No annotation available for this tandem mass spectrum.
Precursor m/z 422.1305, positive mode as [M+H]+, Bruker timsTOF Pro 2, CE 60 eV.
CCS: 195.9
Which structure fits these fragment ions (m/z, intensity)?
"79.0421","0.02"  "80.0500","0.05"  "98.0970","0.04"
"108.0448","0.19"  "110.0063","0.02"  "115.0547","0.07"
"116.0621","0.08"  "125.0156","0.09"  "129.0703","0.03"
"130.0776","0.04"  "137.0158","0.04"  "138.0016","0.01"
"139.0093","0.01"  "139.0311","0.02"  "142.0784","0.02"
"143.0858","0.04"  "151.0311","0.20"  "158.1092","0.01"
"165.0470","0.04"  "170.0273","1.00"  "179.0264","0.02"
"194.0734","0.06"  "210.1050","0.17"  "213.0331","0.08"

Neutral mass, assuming [M+H]+: 422.1305 - 1.0073 = 421.1232 Da.
Accurate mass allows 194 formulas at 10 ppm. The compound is C20H24ClN3O3S (+1.3 ppm, 10 rings plus double bonds).
Assigned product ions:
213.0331 C8H9N2O3S+, loss of C12H16ClN
210.1050 C12H17ClN+, loss of C8H8N2O3S
194.0734 C11H13ClN+, loss of C9H12N2O3S
170.0273 C7H8NO2S+, loss of C13H17ClN2O
151.0311 C9H8Cl+, loss of C11H17N3O3S
125.0156 C7H6Cl+, loss of C13H19N3O3S; chlorobenzyl
116.0621 C9H8+, loss of C11H17ClN3O3S
115.0547 C9H7+, loss of C11H18ClN3O3S
108.0448 C6H6NO+, loss of C14H19ClN2O2S
Here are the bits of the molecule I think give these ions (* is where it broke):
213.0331 *C(=O)NCc1ncccc1S(C)(=O)=O
210.1050 *N1CCC(C)(c2ccc(Cl)cc2)CC1
194.0734 *N1CCC(*)(c2ccc(Cl)cc2)CC1
170.0273 *Cc1ncccc1S(C)(=O)=O
The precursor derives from 4-(4-chlorophenyl)-N-[(3-methanesulfonylpyridin-2-yl)methyl]-4-methylpiperidine-1-carboxamide (C20H24ClN3O3S), SMILES c1cc(C2(C)CCN(C(=O)NCc3ncccc3S(C)(=O)=O)CC2)ccc1Cl.
